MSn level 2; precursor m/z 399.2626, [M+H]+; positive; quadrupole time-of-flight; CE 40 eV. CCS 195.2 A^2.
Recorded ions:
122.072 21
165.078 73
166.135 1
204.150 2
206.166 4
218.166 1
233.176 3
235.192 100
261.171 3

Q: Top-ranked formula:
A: C20H30N8O
Q: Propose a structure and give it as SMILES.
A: O=C(NCc1nnc2n1CCC2)N1CCCC(c2n[nH]c(C3CCCCC3)n2)C1
